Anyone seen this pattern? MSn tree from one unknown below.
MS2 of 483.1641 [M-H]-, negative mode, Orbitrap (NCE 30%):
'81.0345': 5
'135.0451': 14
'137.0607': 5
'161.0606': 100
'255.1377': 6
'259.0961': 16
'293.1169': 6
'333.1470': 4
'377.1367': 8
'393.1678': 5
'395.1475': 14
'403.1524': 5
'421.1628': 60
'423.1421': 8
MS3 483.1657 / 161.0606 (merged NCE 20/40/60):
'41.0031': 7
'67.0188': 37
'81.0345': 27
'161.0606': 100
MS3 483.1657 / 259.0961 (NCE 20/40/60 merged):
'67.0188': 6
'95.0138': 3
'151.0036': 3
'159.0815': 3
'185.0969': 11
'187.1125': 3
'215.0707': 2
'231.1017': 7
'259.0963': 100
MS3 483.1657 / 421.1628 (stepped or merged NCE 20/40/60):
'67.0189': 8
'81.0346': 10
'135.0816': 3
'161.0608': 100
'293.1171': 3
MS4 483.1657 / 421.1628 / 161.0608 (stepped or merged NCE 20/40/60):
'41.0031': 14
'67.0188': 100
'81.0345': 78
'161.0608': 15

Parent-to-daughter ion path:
C26H27O9-, minus C16H18O7 gives C10H9O2-
C26H27O9-, minus C11H12O5 gives C15H15O4-
C26H27O9-, minus CH2O3 gives C25H25O6-, minus C15H16O4 gives C10H9O2-
{"formula": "C26H28O9", "class": "Steroid lactones", "np_class": "Terpenoids / Triterpenoids / Limonoids", "name": "Limonin diosphenol", "smiles": "C12=C(O)C(=O)C3(C)C(CCC4(C)C(c5ccoc5)OC(=O)C5OC543)C13COC(=O)CC3OC2(C)C"}
